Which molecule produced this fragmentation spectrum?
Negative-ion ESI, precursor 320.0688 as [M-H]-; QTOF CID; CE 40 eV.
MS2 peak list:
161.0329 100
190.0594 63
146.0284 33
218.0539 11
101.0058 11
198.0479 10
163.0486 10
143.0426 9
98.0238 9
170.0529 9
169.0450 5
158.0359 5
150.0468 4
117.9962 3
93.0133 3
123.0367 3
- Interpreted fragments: 218.0539 C11H6F2N3-, 198.0479 C8H6F2N3O-, 190.0594 C7H7F3N3-, 163.0486 C6H6F3N2-, 161.0329 C6H4F3N2-, 146.0284 C5H8NO2S-, 143.0426 C6H5F2N2-, 101.0058 C4H5OS-
- m/z 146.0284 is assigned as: C5H8NO2S-
- Which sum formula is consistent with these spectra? C12H14F3N3O2S
- RDBE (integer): 6
- Key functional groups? amide, alcohol, thioether, pyrazole, trifluoromethyl
- Structure, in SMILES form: O=C(N1CCc2[nH]nc(C(F)(F)F)c2C1)C1(O)CCSC1
